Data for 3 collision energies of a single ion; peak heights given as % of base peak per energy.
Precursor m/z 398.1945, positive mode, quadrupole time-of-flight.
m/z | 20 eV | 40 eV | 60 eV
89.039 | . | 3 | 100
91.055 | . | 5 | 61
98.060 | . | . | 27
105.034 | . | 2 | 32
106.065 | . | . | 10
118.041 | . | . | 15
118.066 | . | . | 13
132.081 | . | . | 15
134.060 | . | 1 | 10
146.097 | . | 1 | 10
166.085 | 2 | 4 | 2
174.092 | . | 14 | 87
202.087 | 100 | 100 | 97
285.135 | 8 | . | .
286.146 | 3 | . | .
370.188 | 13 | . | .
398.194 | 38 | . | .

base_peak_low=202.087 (C12H12NO2+); base_peak_high=89.039 (C7H5+)
Which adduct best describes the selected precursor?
[M+H]+
Give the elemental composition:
C19H23N7O3
Output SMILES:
O=C(Cn1cnnn1)N1CCN(C(=O)c2ccc(CN3CCCC3=O)cc2)CC1
